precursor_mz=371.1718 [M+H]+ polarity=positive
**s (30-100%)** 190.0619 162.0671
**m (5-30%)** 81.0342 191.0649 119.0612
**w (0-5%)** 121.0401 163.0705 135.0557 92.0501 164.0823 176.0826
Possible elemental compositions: C19H22N4O4 (+1.1 ppm), C12H19F5N8 (-2.1 ppm), C10H27N8O3PS (-5.2 ppm), C18H25F2N2O2P (+6.4 ppm), C16H23F5N2O2 (-9.3 ppm); 77 CHNOPSFCl formulas within 10 ppm
Empirical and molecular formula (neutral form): C19H22N4O4
Annotated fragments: 190.0619 C9H8N3O2+, 162.0671 C8H8N3O+, 121.0401 C6H5N2O+, 119.0612 C7H7N2+, 81.0342 C5H5O+
Propose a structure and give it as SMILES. Cn1nc(-c2ccco2)cc1NC(=O)N(Cc1ccco1)CC1CCCO1
Which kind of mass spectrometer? Bruker timsTOF Pro 2
Which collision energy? 40 eV
CCS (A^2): 190.0
